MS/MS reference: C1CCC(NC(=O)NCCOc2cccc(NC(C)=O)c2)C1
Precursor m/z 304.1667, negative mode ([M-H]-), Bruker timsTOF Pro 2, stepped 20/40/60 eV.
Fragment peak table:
Large, above 30% of base peak: 108.0462 [C6H6NO-],150.0560 [C8H8NO2-] | Medium, 5-30%: 134.0248 [C7H4NO2-],193.0983 [C10H13N2O2-],219.0772 [C11H11N2O3-],304.1681 [C16H22N3O3-] | Small, below 5%: 149.0476 [C8H7NO2-]
CCS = 172.2
